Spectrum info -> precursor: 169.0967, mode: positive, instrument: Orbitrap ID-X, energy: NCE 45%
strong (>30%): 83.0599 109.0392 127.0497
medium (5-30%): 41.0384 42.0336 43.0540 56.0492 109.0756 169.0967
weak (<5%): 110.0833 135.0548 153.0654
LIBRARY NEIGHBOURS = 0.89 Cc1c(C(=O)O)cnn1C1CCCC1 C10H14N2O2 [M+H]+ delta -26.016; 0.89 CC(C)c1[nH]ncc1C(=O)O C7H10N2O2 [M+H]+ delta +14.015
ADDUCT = [M+H]+
NEUTRAL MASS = 168.0899
FORMULA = C8H12N2O2
FRAGMENTS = 153.0654 C7H9N2O2+; 135.0548 C7H7N2O+; 127.0497 C5H7N2O2+; 109.0756 C6H9N2+; 109.0392 C5H5N2O+; 83.0599 C4H7N2+; 43.0540 C3H7+; 41.0384 C3H5+
NEUTRAL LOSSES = C3H6 (propene) to 127.0497
GROUPS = carboxylic acid; pyrazole
SMILES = Cc1[nH]nc(C(C)C)c1C(=O)O
